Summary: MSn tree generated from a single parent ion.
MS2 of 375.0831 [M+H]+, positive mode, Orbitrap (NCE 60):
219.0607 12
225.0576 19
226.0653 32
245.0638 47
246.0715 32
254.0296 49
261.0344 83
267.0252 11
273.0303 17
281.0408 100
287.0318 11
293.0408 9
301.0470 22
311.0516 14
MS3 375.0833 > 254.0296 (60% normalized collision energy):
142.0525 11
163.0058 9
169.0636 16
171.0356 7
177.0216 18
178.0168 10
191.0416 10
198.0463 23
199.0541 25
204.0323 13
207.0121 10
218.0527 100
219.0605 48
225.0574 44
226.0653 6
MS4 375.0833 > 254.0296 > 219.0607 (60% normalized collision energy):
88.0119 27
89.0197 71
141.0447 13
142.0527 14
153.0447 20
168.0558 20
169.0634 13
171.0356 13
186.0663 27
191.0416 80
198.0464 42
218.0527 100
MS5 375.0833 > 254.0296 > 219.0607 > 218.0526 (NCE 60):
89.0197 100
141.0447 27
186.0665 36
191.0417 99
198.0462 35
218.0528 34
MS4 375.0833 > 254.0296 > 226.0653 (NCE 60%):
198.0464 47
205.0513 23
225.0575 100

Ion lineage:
C15H15ClF3N4O2+ -(C4H8FNO2)-> C11H7ClF2N3+ -(Cl)-> C11H7F2N3+ -(H)-> C11H6F2N3+
Formula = C15H14ClF3N4O2
Smiles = C1(CO)CN(c2c(C#N)c(C(F)(F)F)nc3c(Cl)c(C)[nH]c23)CCO1
